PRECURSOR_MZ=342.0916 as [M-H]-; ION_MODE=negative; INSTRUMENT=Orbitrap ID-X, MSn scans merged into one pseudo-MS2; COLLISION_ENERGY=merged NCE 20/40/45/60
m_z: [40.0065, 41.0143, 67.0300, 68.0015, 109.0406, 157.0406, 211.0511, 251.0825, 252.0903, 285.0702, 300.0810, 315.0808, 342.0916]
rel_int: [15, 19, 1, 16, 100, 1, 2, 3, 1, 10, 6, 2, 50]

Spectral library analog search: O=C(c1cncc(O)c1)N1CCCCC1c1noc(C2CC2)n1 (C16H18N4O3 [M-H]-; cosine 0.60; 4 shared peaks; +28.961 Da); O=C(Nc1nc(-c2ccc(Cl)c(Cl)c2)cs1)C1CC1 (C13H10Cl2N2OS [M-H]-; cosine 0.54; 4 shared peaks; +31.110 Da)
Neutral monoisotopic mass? 343.0991
Which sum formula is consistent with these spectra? C17H17N3O3S
Which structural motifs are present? amide, lactam, benzene ring, thiazole
Enter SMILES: c1(-c2ccc3c(c2)N(C)C(=O)CO3)nc(NC(=O)C2CC2)sc1C
